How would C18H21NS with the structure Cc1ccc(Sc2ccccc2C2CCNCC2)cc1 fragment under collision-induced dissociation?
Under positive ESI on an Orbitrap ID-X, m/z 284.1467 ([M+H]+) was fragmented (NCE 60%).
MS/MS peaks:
42.034 4 C2H4N+
44.979 7
55.054 14 C4H7+
56.049 27 C3H6N+
79.054 7 C6H7+
84.081 14 C5H10N+
91.054 17 C7H7+
105.070 9 C8H9+
115.054 31 C9H7+
116.062 100 C9H8+
123.026 50 C7H7S+
128.062 10 C10H8+
129.070 51 C10H9+
142.078 5 C11H10+
143.086 5 C11H11+
144.093 6 C11H12+
147.026 43 C9H7S+
148.034 8 C9H8S+
211.058 16 C14H11S+
225.074 7 C15H13S+
